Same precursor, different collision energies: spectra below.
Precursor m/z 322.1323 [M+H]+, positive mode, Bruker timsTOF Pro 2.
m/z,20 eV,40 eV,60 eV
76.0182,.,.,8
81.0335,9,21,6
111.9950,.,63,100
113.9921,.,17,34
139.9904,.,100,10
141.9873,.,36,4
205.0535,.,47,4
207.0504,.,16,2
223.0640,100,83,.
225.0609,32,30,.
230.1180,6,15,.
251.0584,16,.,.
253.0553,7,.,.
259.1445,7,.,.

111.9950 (C5H3ClN+) becomes the base peak at high energy, while 223.0640 (C11H12ClN2O+) holds that role at low energy.
{"fragments": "251.0584 C12H12ClN2O2+; 223.0640 C11H12ClN2O+; 205.0535 C11H10ClN2+; 139.9904 C6H3ClNO+; 111.9950 C5H3ClN+; 81.0335 C5H5O+", "formula": "C16H20ClN3O2", "smiles": "C1(NC(=O)c2ccc(Cl)cn2)(C(=O)NCC2CC2)CCCC1"}
